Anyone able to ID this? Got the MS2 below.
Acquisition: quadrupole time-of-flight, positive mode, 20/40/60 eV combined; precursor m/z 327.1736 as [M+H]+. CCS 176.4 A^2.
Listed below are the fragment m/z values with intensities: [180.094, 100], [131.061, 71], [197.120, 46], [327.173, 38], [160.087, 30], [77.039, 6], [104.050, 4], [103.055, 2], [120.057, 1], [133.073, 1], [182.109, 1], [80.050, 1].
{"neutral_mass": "326.1655", "precursor_ion": "C17H20FN6+", "fragments": "197.120 C9H14FN4+; 180.094 C9H11FN3+; 160.087 C9H10N3+; 131.061 C8H7N2+; 77.039 C6H5+", "formula": "C17H19FN6", "smiles": "FC1CC(CNCc2cccc3cn[nH]c23)N(c2cccnn2)C1"}
